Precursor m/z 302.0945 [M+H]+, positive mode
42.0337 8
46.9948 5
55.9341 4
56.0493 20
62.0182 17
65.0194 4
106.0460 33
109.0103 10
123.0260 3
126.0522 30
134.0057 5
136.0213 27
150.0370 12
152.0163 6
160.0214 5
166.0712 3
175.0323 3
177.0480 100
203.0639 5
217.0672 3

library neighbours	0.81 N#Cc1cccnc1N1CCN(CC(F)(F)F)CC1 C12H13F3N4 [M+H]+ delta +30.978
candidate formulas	C9H18Cl2FN5O (-0.1 ppm), C12H19ClF3NS (-2.2 ppm), C13H17FNO4P (-2.3 ppm), C9H20ClN3O4S (+3.1 ppm), C13H14F3N3S (+3.9 ppm); 20 CHNOPSFCl formulas within 5 ppm
formula	C13H14F3N3S
smiles	FC(F)(F)CN1CCN(c2nsc3ccccc23)CC1
instrument	Orbitrap ID-X
collision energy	NCE 60%
